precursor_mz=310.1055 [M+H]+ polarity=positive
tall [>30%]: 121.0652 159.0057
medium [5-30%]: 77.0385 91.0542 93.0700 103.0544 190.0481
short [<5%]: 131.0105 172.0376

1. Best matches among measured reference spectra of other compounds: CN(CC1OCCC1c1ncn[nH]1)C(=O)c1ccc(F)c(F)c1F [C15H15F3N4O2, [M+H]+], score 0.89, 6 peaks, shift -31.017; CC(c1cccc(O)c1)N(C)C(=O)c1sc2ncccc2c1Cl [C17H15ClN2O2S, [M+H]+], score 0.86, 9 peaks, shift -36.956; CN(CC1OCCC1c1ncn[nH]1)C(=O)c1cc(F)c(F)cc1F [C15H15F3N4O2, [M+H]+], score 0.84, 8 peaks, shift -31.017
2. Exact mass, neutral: 309.0977
3. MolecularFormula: C16H14F3NO2
4. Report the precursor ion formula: C16H15F3NO2+
5. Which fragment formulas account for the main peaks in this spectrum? 159.0057 C7H2F3O+; 121.0652 C8H9O+; 103.0544 C8H7+
6. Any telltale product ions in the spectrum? 91.0542 = benzyl/tropylium; 77.0385 = phenyl
7. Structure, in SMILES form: CC(c1cccc(O)c1)N(C)C(=O)c1ccc(F)c(F)c1F
8. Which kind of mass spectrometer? Bruker timsTOF Pro 2
9. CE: 40 eV
10. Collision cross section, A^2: 165.1
